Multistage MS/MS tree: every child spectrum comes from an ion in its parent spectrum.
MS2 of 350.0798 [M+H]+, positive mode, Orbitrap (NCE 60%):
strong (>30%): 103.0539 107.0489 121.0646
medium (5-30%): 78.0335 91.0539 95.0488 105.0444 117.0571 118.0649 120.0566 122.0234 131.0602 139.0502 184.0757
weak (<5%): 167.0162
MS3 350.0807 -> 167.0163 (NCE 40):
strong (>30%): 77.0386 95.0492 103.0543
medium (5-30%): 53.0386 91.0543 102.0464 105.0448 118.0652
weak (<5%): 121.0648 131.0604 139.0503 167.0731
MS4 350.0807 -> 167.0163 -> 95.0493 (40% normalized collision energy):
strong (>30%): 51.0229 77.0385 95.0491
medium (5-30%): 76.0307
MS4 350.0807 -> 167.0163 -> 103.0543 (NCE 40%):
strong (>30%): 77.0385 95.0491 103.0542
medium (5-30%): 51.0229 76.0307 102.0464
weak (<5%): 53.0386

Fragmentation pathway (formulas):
C15H16N3O5S+ -(C7H9N3O3)-> C8H7O2S+ -(O2S)-> C8H7+
1. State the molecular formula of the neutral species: C15H15N3O5S
2. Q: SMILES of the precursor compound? NS(=O)(=O)c1ccc(CCNC(=O)c2ccnc(C(=O)O)c2)cc1
